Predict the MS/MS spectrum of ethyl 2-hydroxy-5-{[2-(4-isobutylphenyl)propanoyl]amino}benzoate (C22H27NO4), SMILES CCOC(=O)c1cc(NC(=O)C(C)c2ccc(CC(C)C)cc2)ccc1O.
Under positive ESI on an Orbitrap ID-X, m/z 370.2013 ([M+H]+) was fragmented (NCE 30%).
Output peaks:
136.0393 (101)[C7H6NO2+]  159.1168 (123)[C12H15+]  161.1325 (723)[C12H17+]  182.0811 (21)[C9H12NO3+]  298.1804 (22)[C19H24NO2+]  324.1595 (1000)[C20H22NO3+]  342.1700 (114)[C20H24NO4+]  370.2013 (100)[C22H28NO4+]
